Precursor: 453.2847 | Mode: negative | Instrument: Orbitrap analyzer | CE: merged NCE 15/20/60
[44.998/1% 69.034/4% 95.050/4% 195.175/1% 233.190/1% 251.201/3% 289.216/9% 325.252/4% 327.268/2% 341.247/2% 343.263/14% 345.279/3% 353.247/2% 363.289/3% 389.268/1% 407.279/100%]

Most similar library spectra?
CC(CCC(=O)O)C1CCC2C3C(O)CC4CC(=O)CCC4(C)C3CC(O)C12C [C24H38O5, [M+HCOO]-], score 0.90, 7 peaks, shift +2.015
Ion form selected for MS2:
[M+HCOO]-
Chemical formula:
C24H40O5
Formula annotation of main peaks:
407.279 C24H39O5-; 363.289 C23H39O3-; 343.263 C23H35O2-; 325.252 C23H33O-; 289.216 C19H29O2-; 251.201 C16H27O2-; 95.050 C6H7O-; 69.034 C4H5O-
State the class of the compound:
Steroids and steroid derivatives / Bile acids, alcohols and derivatives
Biosynthetic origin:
Terpenoids > Steroids > Cholane steroids
Can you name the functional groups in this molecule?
carboxylic acid, alcohol, steroid-type tetracycle
Annotation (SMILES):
CC(CCC(=O)O)C1CCC2C3C(O)CC4CC(O)CCC4(C)C3CC(O)C12C
Name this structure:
cholic acid
Which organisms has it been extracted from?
Homo sapiens, Caenorhabditis elegans
